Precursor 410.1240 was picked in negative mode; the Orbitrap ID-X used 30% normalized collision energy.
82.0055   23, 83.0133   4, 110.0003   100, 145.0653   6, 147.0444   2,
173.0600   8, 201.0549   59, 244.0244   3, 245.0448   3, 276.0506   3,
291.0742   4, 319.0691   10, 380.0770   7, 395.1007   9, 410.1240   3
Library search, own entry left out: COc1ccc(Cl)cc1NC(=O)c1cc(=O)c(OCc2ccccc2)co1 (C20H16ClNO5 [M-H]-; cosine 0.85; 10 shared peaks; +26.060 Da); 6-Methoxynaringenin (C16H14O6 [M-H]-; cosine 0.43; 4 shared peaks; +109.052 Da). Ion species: [M-H]-. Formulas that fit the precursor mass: C12H27F2N3O6S2 (+0.8 ppm), C22H21NO7 (-1.3 ppm), C23H25NO2S2 (-3.4 ppm); 84 CHNOPSFCl formulas within 5 ppm. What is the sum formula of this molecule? C22H21NO7. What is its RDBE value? 13. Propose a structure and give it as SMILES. COc1cc(NC(=O)c2cc(=O)c(OCc3ccccc3)co2)cc(OC)c1OC.
